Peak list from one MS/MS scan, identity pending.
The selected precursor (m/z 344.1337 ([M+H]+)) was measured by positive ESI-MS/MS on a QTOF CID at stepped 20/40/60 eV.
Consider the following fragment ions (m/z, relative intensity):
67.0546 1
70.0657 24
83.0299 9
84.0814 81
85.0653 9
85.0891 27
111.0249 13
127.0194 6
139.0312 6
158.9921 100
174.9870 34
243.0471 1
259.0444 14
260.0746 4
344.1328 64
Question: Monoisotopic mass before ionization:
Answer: 343.1254
Question: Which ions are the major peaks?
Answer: 174.9870 C6H4FO3S+; 158.9921 C6H4FO2S+; 85.0891 C5H11N+; 84.0814 C5H10N+; 70.0657 C4H8N+
Question: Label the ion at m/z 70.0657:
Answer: C4H8N+
Question: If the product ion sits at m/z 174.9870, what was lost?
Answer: C10H19NO
Question: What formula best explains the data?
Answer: C16H22FNO4S
Question: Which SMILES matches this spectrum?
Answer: O1CCC(Oc2ccc(S(=O)(=O)N(CC)C3CC3)cc2F)CC1
Question: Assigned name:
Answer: N-cyclopropyl-N-ethyl-3-fluoro-4-(oxan-4-yloxy)benzene-1-sulfonamide
